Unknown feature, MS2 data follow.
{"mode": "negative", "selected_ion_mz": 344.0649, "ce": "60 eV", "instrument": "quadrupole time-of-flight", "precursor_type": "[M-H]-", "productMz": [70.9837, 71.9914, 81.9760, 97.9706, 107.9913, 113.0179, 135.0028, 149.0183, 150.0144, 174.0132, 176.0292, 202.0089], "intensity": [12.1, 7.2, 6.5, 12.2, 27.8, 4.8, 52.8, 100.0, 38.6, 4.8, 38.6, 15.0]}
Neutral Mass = 345.0718
Precursor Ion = C15H14N5OS2-
Fragments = 202.0089 C9H4N3OS-; 176.0292 C8H6N3S-; 174.0132 C8H4N3S-; 150.0144 C6H4N3S-; 149.0183 C7H5N2S-; 135.0028 C6H3N2S-; 113.0179 C4H5N2S-; 81.9760 C3NS-
Formula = C15H15N5OS2
Rdbe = 11
Groups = amide; aniline nitrogen; pyrrolidine; thiophene; pyrimidine
Name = N-(3-methyl-1,2-thiazol-4-yl)-1-{thieno[2,3-d]pyrimidin-4-yl}pyrrolidine-2-carboxamide
Smiles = Cc1nscc1NC(=O)C1CCCN1c1ncnc2sccc12
